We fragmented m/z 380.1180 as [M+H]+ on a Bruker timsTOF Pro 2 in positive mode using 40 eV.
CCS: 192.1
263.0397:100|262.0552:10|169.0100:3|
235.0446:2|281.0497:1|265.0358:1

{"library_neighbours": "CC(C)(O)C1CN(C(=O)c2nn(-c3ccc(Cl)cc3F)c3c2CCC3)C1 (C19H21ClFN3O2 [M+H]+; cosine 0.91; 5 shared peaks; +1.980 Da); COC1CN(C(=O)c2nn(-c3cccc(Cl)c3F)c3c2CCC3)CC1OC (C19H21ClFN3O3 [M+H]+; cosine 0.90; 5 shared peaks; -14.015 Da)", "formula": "C18H19ClFN3O3", "groups": "amide, alcohol, benzene ring, pyrazole, aryl fluoride, aryl chloride", "smiles": "O=C(NC1(CO)CCOC1)c1nn(-c2ccc(Cl)cc2F)c2c1CCC2"}
